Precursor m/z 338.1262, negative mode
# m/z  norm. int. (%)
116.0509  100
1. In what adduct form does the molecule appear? [M-H]-
2. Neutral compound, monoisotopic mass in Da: 339.1331
3. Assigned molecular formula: C17H17N5O3
4. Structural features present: ester, amide, methoxy, benzene ring, pyrazole
5. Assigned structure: O(C)C(=O)c1cc(C(=O)Nc2cnn(CC)c2)n(-c2ccccc2)n1
6. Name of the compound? methyl 5-[(1-ethyl-1H-pyrazol-4-yl)carbamoyl]-1-phenyl-1H-pyrazole-3-carboxylate
7. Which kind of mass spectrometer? Bruker timsTOF Pro 2
8. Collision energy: 40 eV
9. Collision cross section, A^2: 199.4
